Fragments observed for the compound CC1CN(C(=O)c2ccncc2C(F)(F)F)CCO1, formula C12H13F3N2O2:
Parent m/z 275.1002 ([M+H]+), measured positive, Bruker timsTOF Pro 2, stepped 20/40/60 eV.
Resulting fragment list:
big peaks, >30%: 148.0378 [C6H5F3N+] 275.1005 [C12H14F3N2O2+] | mid-size peaks, 5-30%: 128.0314 147.0300 [C6H4F3N+] | small peaks, <5%: 100.0764 [C5H10NO+] 101.0201
